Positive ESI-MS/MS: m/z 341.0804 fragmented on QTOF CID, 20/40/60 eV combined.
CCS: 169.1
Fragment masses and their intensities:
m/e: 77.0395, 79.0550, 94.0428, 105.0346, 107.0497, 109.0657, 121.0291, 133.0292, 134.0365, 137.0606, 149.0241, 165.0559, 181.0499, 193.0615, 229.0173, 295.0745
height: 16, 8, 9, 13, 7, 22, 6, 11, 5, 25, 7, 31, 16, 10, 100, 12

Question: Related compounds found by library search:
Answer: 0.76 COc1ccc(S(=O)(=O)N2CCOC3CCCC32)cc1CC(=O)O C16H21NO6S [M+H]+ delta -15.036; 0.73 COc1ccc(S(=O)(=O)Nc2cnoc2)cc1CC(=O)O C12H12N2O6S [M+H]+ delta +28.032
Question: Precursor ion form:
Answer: [M+H]+
Question: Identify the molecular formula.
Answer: C14H16N2O6S
Question: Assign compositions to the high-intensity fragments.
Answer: 229.0173 C9H9O5S+; 165.0559 C9H9O3+; 137.0606 C8H9O2+
Question: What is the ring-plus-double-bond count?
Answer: 8
Question: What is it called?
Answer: 2-{5-[(5-ethyl-1,2-oxazol-4-yl)sulfamoyl]-2-methoxyphenyl}acetic acid
Question: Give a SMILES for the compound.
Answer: CCc1oncc1NS(=O)(=O)c1ccc(OC)c(CC(=O)O)c1
